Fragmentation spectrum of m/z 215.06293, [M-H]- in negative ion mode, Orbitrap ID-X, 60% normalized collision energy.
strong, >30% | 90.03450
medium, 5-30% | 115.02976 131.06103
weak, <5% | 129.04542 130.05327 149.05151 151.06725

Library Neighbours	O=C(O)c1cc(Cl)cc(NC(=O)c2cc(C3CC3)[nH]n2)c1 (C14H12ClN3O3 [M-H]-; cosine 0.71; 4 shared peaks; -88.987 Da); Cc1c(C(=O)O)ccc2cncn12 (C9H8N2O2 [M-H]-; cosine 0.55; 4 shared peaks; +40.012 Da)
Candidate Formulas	C4H11ClF2N6 (+0.1 ppm), C12H9FN2O (+1.5 ppm), C14H13Cl (-1.7 ppm), C9H10F2N2O2 (-3.8 ppm)
Formula	C9H10F2N2O2
Fragments	131.06103 C8H7N2-, 115.02976 C7H3N2-, 90.03450 C6H4N-
Smiles	n1c(C(F)F)c2c(n1CC(=O)O)CCC2
